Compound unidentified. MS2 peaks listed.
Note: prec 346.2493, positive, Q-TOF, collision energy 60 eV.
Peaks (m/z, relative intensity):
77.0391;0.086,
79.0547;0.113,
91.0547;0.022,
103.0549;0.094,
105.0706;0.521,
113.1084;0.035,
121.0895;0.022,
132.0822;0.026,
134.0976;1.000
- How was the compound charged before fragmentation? [M+H]+
- neutral_monoisotopic_mass: 345.2416
- Give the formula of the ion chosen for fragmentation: C20H32N3O2+
- Which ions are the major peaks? 134.0976 C9H12N+; 105.0706 C8H9+; 103.0549 C8H7+; 79.0547 C6H7+; 77.0391 C6H5+
- What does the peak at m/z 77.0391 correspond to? C6H5+
- To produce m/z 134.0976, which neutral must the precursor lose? C11H20N2O2
- Diagnostic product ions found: 77.0391 = phenyl
- Which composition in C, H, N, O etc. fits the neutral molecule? C20H31N3O2
- Hydrogen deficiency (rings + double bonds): 7
- Annotated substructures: amide; tertiary amine; aniline nitrogen; benzene ring
- Resolved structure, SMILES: Cc1cccc(C)c1NCC(=O)N1CCCN(C2CCOCC2)CC1
